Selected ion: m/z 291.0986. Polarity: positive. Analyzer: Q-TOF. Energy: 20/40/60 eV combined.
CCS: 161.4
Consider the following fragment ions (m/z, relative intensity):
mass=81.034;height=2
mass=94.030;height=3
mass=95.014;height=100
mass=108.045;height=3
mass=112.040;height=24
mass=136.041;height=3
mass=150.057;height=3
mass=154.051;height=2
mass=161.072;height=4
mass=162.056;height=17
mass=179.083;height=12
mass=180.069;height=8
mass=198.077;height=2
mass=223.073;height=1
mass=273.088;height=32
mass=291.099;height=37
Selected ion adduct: [M+H]+
Molecular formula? C14H14N2O5
Suggested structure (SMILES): O=C(NC1COCC1NC(=O)c1ccco1)c1ccco1
